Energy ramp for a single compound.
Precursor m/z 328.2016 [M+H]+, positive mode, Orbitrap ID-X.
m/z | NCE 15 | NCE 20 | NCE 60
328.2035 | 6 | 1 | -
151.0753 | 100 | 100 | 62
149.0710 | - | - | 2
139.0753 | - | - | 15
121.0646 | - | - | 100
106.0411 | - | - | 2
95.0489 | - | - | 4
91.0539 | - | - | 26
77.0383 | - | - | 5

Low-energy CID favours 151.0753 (C9H11O2+), whereas high-energy CID favours 121.0646 (C8H9O+).
1. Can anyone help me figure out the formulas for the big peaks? 151.0753 C9H11O2+, 139.0753 C8H11O2+, 121.0646 C8H9O+, 91.0539 C7H7+
2. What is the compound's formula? C19H25N3O2
3. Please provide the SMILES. COc1ccc(CN2CCN(Cc3ccncc3)CC2)c(OC)c1
